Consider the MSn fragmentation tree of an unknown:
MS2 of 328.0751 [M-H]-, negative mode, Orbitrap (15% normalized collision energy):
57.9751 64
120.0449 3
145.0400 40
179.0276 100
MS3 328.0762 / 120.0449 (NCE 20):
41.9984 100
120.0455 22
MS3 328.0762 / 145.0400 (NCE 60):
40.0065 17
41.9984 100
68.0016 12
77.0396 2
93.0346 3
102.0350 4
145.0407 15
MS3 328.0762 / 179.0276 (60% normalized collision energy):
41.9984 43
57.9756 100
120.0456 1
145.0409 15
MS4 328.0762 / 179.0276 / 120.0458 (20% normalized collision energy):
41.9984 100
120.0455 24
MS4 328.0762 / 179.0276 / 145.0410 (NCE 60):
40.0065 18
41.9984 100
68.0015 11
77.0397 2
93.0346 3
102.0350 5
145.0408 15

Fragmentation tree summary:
C16H14N3O3S-, minus C9H8N2O2S gives C7H6NO-
C16H14N3O3S-, minus C8H9NO2S gives C8H5N2O-
C16H14N3O3S-, minus C8H7NO2 gives C8H7N2OS-, minus CHNS gives C7H6NO-
C16H14N3O3S-, minus C8H7NO2 gives C8H7N2OS-, minus H2S gives C8H5N2O-
1. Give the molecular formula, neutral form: C16H15N3O3S
2. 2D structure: COc1cccc(NC(=O)NC(=S)NC(=O)c2ccccc2)c1
3. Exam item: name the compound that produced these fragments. N-benzoyl-N'-(3-methoxyphenyl)dicarbonimidothioic diamide
